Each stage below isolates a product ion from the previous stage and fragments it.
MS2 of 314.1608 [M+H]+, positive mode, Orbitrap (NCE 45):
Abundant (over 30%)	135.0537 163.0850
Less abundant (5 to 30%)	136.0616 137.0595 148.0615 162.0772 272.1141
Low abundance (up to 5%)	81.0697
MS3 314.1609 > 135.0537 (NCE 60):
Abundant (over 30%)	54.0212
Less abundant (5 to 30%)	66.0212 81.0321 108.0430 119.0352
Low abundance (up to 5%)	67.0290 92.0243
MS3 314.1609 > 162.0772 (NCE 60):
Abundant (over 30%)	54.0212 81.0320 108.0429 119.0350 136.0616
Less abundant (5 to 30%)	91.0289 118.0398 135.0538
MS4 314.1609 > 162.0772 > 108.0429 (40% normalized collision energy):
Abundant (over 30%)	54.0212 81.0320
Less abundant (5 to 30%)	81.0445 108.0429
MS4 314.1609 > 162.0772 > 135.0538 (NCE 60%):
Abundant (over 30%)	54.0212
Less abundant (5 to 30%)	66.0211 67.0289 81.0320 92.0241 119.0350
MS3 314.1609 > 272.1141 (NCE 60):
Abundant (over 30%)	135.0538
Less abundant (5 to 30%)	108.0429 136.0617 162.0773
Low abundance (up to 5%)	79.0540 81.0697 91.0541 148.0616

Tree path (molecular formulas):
C16H20N5O2+ -(C11H15O2)-> C5H5N5+
C16H20N5O2+ -(C9H12O2)-> C7H8N5+ -(C2H3)-> C5H5N5+
C16H20N5O2+ -(C3H6)-> C13H14N5O2+
{"formula": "C16H19N5O2", "smiles": "CC(C)Oc1ccc(OCCn2cnc3c(N)ncnc32)cc1"}
